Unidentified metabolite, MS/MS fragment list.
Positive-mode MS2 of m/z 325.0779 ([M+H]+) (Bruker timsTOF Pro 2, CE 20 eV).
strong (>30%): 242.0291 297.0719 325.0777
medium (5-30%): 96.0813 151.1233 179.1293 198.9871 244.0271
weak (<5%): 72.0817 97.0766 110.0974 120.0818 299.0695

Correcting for [M+H]+, the parent compound comes out at 325.0779 - 1.0073 = 324.0706 Da.
The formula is C12H17BrN6 (+2.5 ppm, RDBE 7).
Assign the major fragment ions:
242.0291 C9H13BrN3+, loss of C3H5N3
198.9871 C7H8BrN2+, loss of C5H10N4
179.1293 C9H15N4+, loss of C3H3BrN2
96.0813 C6H10N+, loss of C6H8BrN5
The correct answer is 4-(4-bromo-1H-pyrazol-1-yl)-1-[(1-methyl-1H-1,2,3-triazol-5-yl)methyl]piperidine, C12H17BrN6, SMILES Cn1nncc1CN1CCC(n2cc(Br)cn2)CC1.
